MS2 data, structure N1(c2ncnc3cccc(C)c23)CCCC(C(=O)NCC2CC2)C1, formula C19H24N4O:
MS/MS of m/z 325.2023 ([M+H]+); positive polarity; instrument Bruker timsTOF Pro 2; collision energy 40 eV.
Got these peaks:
94.0655:36 112.0760:33 143.0610:14 145.0766:12 160.0879:30 161.0724:75 166.1233:21 172.0881:18 186.1032:9 198.1037:26 226.1346:23 227.1223:19 236.1189:10 253.1459:8 254.1294:100 325.2038:53
